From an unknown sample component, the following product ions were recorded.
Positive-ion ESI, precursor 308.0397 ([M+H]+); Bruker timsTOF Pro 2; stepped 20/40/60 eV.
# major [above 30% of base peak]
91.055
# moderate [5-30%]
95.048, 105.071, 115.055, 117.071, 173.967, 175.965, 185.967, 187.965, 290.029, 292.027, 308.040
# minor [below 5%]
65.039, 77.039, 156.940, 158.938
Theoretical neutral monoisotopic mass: 307.0320. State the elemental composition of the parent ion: C13H15BrN3O+. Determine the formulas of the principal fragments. 290.029 C13H13BrN3+, 173.967 C4H5BrN3+, 117.071 C9H9+, 105.071 C8H9+, 91.055 C7H7+. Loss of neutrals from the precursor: H2O (water) to 290.029. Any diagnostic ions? 91.055 = benzyl/tropylium. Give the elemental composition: C13H14BrN3O. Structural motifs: alcohol, aniline nitrogen, benzene ring, pyrimidine, aryl bromide. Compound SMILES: n1cc(Br)cnc1NC(CO)Cc1ccccc1.
